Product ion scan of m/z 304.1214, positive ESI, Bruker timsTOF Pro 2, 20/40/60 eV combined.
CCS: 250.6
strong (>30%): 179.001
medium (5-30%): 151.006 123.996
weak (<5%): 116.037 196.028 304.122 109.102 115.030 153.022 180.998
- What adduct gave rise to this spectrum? [M+H]+
- Determine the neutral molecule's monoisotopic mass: 303.1138
- Formula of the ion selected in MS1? C16H19ClN3O+
- What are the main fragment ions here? 179.001 C8H4ClN2O+; 151.006 C7H4ClN2+; 116.037 C7H4N2+
- Looking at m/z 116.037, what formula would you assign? C7H4N2+
- What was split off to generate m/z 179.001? C8H15N
- What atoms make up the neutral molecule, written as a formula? C16H18ClN3O
- How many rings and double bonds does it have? 9
- Moieties: amide; pyridine; pyrazole; aryl chloride
- Please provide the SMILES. Clc1cccn2ncc(C(=O)NCC3CC3C3CCC3)c12
